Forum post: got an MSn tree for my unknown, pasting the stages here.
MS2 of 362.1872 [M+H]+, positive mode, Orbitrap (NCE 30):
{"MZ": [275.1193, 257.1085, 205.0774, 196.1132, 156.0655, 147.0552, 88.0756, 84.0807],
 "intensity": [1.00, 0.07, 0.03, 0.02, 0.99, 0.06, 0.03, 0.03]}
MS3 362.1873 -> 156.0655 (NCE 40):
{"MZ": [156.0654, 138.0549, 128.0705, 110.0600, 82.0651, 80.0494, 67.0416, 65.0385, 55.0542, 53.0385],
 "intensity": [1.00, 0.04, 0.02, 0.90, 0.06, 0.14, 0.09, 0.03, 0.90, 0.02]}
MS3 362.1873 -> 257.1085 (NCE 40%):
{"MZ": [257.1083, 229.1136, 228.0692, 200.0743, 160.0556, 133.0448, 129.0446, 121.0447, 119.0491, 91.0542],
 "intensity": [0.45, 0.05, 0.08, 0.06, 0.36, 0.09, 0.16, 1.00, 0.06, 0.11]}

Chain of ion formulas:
C19H25FN3O3+ -(C4H11NO2)-> C15H14FN2O+
Q: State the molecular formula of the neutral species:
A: C19H24FN3O3
Q: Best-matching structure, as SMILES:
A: CCCc1nc(C(=O)NCC(c2ccc(F)cc2)N2CCOCC2)co1
